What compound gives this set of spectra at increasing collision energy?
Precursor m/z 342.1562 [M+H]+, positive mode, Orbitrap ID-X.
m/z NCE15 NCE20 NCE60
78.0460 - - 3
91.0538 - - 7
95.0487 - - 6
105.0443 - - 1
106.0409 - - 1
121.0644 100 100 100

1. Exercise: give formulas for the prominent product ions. 121.0644 C8H9O+
2. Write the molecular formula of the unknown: C17H19N5O3
3. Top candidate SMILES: COc1ccc(Cn2nnc(C(=O)NCc3cc(C)on3)c2C)cc1
